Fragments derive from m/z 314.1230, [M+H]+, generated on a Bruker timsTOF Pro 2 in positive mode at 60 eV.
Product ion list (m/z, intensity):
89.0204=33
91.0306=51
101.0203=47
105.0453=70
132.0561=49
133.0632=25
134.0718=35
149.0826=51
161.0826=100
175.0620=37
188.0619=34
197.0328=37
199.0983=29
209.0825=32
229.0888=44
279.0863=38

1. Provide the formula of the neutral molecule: C13H14F3N5O
2. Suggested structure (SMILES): Cc1nnc(N2CC(C(N)=O)C(C(F)(F)F)C2)c(C#N)c1C
